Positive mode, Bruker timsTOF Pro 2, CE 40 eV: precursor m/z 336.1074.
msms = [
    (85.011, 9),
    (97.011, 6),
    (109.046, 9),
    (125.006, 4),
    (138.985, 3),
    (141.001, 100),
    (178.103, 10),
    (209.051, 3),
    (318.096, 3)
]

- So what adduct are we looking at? [M+H]+
- If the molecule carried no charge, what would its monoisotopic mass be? 335.0991
- Precursor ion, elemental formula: C17H19FNO3S+
- Fragmentation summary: 178.103 C11H13FN+; 109.046 C7H6F+
- What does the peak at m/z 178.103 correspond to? C11H13FN+
- If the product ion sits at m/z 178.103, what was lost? C6H6O3S
- Signature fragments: 109.046 = fluorobenzyl
- Proposed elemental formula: C17H18FNO3S
- What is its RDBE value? 9
- Detected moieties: carboxylic acid; alcohol; tertiary amine; benzene ring; pyrrolidine; thiophene; aryl fluoride
- Candidate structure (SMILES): O=C(O)c1sccc1CN1CCC(O)(Cc2ccc(F)cc2)C1
